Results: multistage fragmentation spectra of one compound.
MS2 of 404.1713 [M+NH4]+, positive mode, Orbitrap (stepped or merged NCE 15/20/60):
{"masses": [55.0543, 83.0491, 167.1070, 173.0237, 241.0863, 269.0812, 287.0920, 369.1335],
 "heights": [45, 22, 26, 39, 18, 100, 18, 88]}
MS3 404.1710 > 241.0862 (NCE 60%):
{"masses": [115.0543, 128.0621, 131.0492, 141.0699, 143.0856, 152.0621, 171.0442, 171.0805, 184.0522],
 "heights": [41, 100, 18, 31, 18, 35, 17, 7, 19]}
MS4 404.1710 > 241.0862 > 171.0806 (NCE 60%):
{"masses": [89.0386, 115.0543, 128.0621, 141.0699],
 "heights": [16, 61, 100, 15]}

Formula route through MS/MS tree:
C21H26NO7+ -(C6H13NO4)-> C15H13O3+
Which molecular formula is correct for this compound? C21H22O7. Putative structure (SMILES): CC=C(C)C(=O)OC(COc1c2occc2cc2ccc(=O)oc12)C(C)(C)O. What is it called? Tomasin.
